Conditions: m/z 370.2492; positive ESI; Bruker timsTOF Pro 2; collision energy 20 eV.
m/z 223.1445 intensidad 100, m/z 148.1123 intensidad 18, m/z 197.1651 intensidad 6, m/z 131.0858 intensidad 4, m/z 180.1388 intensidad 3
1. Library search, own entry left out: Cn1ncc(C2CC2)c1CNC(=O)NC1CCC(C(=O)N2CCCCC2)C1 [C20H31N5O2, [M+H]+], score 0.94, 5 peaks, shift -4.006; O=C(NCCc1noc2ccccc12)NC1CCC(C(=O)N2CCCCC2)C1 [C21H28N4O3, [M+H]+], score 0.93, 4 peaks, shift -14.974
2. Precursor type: [M+H]+
3. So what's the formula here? C22H31N3O2
4. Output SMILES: c1ccccc1C1CCC1NC(=O)NC1CCC(C(=O)N2CCCCC2)C1
